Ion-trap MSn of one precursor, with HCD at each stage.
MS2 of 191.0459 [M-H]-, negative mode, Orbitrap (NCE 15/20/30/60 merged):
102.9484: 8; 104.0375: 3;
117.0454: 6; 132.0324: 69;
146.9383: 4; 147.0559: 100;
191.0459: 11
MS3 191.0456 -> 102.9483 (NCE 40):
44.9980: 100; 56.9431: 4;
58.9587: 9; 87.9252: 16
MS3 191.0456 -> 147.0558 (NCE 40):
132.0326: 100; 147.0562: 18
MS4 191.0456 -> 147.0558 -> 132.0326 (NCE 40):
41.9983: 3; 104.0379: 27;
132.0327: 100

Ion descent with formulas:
C9H7N2O3- -(CO2)-> C8H7N2O- -(CH3)-> C7H4N2O-
Elemental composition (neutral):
C9H8N2O3
Q: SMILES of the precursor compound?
c1cccc2c1[nH]c(=O)n2CC(=O)O
